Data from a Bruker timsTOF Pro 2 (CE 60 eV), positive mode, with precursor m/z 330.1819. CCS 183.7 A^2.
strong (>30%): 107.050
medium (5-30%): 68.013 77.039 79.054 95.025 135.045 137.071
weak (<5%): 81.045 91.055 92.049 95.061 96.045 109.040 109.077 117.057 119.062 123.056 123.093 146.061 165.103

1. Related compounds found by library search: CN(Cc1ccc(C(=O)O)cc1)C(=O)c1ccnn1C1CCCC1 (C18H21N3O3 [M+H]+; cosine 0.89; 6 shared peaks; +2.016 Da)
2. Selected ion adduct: [M+H]+
3. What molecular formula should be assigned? C18H23N3O3
4. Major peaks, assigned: 135.045 C8H7O2+; 107.050 C7H7O+; 79.054 C6H7+; 77.039 C6H5+; 68.013 C3H2NO+
5. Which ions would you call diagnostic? 77.039 = phenyl
6. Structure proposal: CN(Cc1ccc(C(=O)O)cc1)C(=O)c1cn(CC)nc1C(C)C
7. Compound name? 4-({1-[1-ethyl-3-(propan-2-yl)-1H-pyrazol-4-yl]-N-methylformamido}methyl)benzoic acid
